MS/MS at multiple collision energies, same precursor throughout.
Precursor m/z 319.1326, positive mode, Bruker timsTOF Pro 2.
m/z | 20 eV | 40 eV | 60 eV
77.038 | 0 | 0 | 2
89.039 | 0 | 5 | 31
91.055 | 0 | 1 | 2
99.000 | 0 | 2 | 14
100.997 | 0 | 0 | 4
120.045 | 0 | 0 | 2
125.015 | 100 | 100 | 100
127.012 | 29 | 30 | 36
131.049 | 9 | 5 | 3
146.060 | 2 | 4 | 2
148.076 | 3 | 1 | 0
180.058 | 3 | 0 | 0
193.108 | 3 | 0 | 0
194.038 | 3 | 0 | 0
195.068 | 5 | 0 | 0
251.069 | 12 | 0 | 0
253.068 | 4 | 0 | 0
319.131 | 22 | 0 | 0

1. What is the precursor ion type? [M+H]+
2. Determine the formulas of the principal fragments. 251.069 C11H12ClN4O+, 125.015 C7H6Cl+, 89.039 C7H5+
3. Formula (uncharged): C16H19ClN4O
4. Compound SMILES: c1cccc(Cl)c1CN(C(=O)c1n[nH]nc1C)C1CCCC1
